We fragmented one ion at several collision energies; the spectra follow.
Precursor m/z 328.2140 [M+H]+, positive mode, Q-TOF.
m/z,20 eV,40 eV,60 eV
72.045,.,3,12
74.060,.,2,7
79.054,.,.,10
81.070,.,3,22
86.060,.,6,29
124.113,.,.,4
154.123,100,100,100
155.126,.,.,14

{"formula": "C18H25N5O", "smiles": "c1(C)cccc(C)c1-n1nnnc1CN1CCOC2CCCCC21"}
